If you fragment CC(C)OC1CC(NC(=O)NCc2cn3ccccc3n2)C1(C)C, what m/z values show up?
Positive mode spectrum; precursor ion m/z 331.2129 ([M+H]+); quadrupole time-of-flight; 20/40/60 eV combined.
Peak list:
**strong [>30%]** 131.0608 [C8H7N2+], 148.0875 [C8H10N3+]
**medium [5-30%]** 105.0450, 174.0666 [C9H8N3O+], 331.2134 [C18H27N4O2+]
**weak [<5%]** 78.0338 [C5H4N+]
CCS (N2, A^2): 190.1
